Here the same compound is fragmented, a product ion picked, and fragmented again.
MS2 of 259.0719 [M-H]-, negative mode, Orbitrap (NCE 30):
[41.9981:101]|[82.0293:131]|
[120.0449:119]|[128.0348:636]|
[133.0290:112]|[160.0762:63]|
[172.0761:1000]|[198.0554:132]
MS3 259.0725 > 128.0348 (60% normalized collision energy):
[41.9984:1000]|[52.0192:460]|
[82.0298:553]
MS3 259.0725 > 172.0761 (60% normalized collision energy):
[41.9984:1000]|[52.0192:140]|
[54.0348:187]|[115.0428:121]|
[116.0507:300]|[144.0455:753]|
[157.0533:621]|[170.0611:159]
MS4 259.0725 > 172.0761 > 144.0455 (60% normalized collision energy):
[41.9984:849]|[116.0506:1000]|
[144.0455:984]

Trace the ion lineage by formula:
C13H11N2O4- -(C8H5NO)-> C5H6NO3-
C13H11N2O4- -(C2HNO3)-> C11H10NO- -(C2H4)-> C9H6NO-
formula: C13H12N2O4
smiles: c12ccccc1C(=O)N(C1CCC(=O)NC1=O)C2O
